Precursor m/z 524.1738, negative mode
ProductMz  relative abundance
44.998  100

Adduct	[M+HCOO]-
Formula	C22H30ClN5O3S
Smiles	CC(C)n1cnc(S(=O)(=O)N2CCC(C(=O)N3CCN(c4cccc(Cl)c4)CC3)CC2)c1
Name	1-(3-CHLOROPHENYL)-4-(1-{[1-(PROPAN-2-YL)-1H-IMIDAZOL-4-YL]SULFONYL}PIPERIDINE-4-CARBONYL)PIPERAZINE
Instrument	Orbitrap ID-X
Collision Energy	15% (normalized)
